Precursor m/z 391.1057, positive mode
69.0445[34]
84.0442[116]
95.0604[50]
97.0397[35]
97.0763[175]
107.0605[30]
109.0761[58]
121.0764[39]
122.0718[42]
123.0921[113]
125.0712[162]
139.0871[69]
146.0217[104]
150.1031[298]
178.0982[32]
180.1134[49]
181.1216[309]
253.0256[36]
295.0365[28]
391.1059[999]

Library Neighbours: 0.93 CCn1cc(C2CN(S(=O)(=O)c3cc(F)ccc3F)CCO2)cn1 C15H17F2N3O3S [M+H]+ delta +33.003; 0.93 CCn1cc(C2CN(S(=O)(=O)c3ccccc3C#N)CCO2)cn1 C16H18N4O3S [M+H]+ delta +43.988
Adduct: [M+H]+
Formula: C15H17F3N4O3S
Groups: sulfonamide, pyridine, morpholine, pyrazole, trifluoromethyl
Smiles: CCn1cc(C2CN(S(=O)(=O)c3ccc(C(F)(F)F)nc3)CCO2)cn1
Instrument: Bruker timsTOF Pro 2
Collision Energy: 20/40/60 eV combined
Ccs: 188.9
